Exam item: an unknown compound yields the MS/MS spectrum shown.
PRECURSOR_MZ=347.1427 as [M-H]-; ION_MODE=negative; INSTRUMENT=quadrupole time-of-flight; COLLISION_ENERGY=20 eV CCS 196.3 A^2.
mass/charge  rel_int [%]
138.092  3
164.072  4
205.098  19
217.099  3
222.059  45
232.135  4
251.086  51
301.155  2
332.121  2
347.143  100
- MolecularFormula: C18H24N2O3S
- Please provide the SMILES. C1(C(=O)Nc2ccc(OC)cc2C)CSCN1C(=O)C1CCCC1
